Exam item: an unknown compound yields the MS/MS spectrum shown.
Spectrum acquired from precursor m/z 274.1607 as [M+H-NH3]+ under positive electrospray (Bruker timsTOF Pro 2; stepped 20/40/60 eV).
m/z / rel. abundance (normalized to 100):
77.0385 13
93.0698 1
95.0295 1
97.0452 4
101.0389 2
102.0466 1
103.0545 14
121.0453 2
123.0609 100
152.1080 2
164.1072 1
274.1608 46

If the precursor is [M+H-NH3]+, then M = 274.1607 + 16.0193 = 290.1800 Da.
Accurate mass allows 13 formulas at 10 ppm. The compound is C17H23FN2O (+1.8 ppm, 7 rings plus double bonds).
Top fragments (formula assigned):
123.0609 C8H8F+, loss of C9H13NO
103.0545 C8H7+, loss of C9H14FNO
97.0452 C6H6F+, loss of C11H15NO
77.0385 C6H5+, loss of C11H16FNO; phenyl
Our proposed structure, Cc1cc(F)ccc1CN(C)C(=O)C1CC2CC(N)C2C1, matches the formula C17H23FN2O.
